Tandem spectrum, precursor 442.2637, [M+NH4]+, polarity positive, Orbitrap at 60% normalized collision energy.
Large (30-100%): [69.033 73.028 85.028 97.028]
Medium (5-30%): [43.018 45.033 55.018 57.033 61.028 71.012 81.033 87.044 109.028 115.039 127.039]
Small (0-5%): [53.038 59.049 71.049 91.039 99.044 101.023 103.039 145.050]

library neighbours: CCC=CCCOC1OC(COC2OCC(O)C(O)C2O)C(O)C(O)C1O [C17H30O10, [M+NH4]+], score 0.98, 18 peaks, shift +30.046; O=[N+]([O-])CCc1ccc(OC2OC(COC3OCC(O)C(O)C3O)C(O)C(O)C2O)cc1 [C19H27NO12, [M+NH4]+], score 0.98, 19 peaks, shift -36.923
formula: C19H36O10
np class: Fatty acids / Fatty acyl glycosides / Fatty acyl glycosides of mono- and disaccharides
smiles: CCCCCCCCOC1OC(COC2OCC(O)C(O)C2O)C(O)C(O)C1O
name: (2R,3R,4S,5S,6R)-2-octoxy-6-[[(2S,3R,4S,5R)-3,4,5-trihydroxyoxan-2-yl]oxymethyl]oxane-3,4,5-triol
